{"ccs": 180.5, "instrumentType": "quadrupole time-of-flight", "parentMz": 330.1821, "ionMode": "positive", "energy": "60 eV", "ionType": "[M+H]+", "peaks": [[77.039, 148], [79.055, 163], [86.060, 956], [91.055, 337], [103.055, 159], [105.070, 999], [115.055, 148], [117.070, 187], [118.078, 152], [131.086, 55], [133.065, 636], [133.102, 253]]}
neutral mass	329.1739
precursor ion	C18H24N3O3+
fragments	133.102 C10H13+, 133.065 C9H9O+, 105.070 C8H9+, 91.055 C7H7+, 86.060 C4H8NO+
diagnostic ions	91.055 = benzyl/tropylium, 77.039 = phenyl
formula	C18H23N3O3
smiles	CC(C)c1ccc(CCC(=O)N2CCOCC2c2ncon2)cc1
